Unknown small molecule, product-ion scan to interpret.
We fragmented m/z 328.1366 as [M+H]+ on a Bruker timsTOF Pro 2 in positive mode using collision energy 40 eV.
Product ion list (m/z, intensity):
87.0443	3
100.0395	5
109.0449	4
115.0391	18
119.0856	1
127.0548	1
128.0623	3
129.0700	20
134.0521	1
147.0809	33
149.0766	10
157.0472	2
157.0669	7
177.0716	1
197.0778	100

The [M+H]+ assignment implies a neutral mass of 328.1366 - 1.0073 = 327.1293 Da.
Q: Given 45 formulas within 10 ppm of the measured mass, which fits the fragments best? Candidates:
C11H17N7O5 +0.6 ppm, 98%
C16H19F2NO4 +3.4 ppm, 100%
C16H22FNO3S -3.4 ppm, 100%
C19H18FNO3 +6.9 ppm, 99%
On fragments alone C16H19F2NO4 and C16H22FNO3S are a draw. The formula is C16H19F2NO4 (+3.4 ppm, RDBE 7).
How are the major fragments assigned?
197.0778 C11H11F2O+, loss of C5H9NO3
149.0766 C10H10F+, loss of C6H10FNO4
147.0809 C10H11O+, loss of C6H9F2NO3
129.0700 C10H9+, loss of C6H11F2NO4
115.0391 C5H7O3+, loss of C11H13F2NO
109.0449 C7H6F+, loss of C9H14FNO4
100.0395 C4H6NO2+, loss of C12H14F2O2
The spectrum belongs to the C16H19F2NO4 compound c1c(OC(F)F)ccc2c1CCCC2NC(=O)CCC(=O)OC.
